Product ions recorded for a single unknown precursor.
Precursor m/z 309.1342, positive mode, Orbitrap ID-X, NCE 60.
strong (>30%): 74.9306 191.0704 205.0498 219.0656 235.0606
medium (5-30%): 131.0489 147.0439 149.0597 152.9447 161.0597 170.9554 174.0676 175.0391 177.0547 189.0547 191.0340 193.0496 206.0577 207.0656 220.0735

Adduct [M+H]+ -> M = 309.1342 - 1.0073 = 308.1269 Da
Note: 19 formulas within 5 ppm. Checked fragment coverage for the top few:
C9H17F5N4O2 -0.8 ppm, 34%
C9H20N6O4S +0.8 ppm, 71%
C16H20O6 +3.0 ppm, 76%
C10H13FN10O +3.7 ppm, 44%
C14H22F2O3S +3.7 ppm, 49%
Fragment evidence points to C16H20O6; deviation +3.0 ppm, 7 rings plus double bonds.
Interpretation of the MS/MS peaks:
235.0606 C12H11O5+, loss of C4H10O
219.0656 C12H11O4+, loss of C4H10O2
205.0498 C11H9O4+, loss of C5H12O2
193.0496 C10H9O4+, loss of C6H12O2
191.0704 C11H11O3+, loss of C5H10O3
177.0547 C10H9O3+, loss of C6H12O3
175.0391 C10H7O3+, loss of C6H14O3
Which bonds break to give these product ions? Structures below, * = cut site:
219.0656 *Cc1c(OC)cc2oc(=O)ccc2c1OC
205.0498 *c1c(OC)cc2oc(=O)ccc2c1OC
Compound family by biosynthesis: Shikimates and Phenylpropanoids > Coumarins
Taxa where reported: Toddalia asiatica
Annotated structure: Toddalolactone (C16H20O6), COc1cc2oc(=O)ccc2c(OC)c1CC(O)C(C)(C)O
